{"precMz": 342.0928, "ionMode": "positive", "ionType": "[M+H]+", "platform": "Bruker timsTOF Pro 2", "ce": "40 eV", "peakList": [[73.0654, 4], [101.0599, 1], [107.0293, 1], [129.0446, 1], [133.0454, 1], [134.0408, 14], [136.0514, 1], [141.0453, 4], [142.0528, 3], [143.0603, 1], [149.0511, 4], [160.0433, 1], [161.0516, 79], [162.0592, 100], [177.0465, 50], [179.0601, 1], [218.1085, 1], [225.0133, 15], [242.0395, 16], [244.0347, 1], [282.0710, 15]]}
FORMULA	C14H16FN3O4S
GROUPS	ester; methoxy; sulfonamide; benzene ring; pyrazole; aryl fluoride
NAME	methyl 2-[3-fluoro-4-(1H-pyrazol-1-yl)benzenesulfonamido]-2-methylpropanoate
SMILES	COC(=O)C(C)(C)NS(=O)(=O)c1ccc(-n2cccn2)c(F)c1
